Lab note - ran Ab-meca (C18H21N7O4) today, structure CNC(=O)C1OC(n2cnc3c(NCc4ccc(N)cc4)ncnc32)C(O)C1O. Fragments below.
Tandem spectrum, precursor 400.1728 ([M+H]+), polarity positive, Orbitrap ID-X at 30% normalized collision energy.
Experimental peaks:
(85.028, 5) (C4H5O2+),(106.065, 100) (C7H8N+),(136.062, 35) (C5H6N5+),(148.062, 6) (C6H6N5+),(160.061, 3) (C6H10NO4+),(236.079, 2) (C9H10N5O3+),(241.120, 6) (C12H13N6+),(264.074, 19) (C10H10N5O4+),(295.116, 27) (C11H15N6O4+)
